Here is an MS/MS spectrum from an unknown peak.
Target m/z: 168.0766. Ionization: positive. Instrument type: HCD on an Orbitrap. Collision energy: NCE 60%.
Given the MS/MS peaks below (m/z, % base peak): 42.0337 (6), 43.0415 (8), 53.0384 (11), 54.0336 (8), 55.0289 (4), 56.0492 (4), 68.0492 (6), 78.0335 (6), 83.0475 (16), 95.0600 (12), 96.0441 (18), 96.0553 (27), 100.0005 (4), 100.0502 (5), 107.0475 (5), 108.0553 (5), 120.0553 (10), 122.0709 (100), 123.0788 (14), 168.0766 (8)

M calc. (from [M+H]+): 168.0766 - 1.0073 = 167.0693 Da
Only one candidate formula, C7H9N3O2, falls inside +/-5 ppm (-0.9 ppm; RDBE 5).
So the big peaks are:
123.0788 C6H9N3+, loss of CHO2
122.0709 C6H8N3+, loss of formic acid (or H2O + CO) (CH2O2)
120.0553 C6H6N3+, loss of CH4O2
108.0553 C5H6N3+, loss of C2H4O2
107.0475 C5H5N3+, loss of C2H5O2
96.0553 C4H6N3+, loss of C3H4O2
95.0600 C5H7N2+, loss of C2H3NO2
83.0475 C3H5N3+, loss of C4H5O2
53.0384 C4H5+, loss of C3H5N3O2
Cleaved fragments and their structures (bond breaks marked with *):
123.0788 *C1CCCc2ncnn21
122.0709 *C1CCCc2ncnn21
120.0553 *C1CCCc2ncnn21
108.0553 *CCCc1ncnn1*
The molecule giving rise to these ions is n12ncnc1CCCC2C(=O)O (C7H9N3O2).
